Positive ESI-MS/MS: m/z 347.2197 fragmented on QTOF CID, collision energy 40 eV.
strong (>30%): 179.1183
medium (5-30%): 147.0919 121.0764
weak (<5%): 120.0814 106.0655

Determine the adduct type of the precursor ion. [M+H]+. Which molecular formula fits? C17H26N6O2. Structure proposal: COCCn1cc2c(n1)C(NC(=O)c1cn(C(C)(C)C)nn1)CCC2. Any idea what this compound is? 1-tert-butyl-N-[2-(2-methoxyethyl)-4,5,6,7-tetrahydro-2H-indazol-7-yl]-1H-1,2,3-triazole-4-carboxamide.
